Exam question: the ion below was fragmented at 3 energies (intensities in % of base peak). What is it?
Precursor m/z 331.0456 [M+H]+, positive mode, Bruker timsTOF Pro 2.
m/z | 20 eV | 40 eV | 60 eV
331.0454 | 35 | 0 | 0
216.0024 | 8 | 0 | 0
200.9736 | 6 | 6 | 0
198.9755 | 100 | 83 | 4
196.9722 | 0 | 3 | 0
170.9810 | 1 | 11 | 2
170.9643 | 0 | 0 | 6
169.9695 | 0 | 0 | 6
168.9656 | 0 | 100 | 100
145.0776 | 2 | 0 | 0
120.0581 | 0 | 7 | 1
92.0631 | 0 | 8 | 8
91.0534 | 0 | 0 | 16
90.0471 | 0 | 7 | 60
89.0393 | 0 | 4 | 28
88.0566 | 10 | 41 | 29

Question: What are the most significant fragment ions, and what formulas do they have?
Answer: 198.9755 C8H8BrO+, 90.0471 C4H7FO+, 89.0393 C4H6FO+, 88.0566 C4H7FN+
Question: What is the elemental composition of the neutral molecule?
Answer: C13H16BrFN2O2
Question: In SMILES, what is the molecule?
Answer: O=C(NCc1cc(Br)ccc1OC)C1CC(F)CN1
